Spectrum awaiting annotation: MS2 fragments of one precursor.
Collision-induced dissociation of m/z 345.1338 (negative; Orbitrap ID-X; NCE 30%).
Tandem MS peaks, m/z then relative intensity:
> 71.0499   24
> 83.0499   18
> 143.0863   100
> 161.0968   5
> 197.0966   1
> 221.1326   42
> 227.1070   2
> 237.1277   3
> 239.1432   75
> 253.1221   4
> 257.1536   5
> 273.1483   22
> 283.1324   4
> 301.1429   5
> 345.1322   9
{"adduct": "[M-H]-", "formula": "C19H22O6", "smiles": "C=C1CC23CC1(O)CCC2C1=CC2OC(=O)C(C)(C2O)C1C3C(=O)O", "name": "Gibberellic Acid 3-Isolactone"}
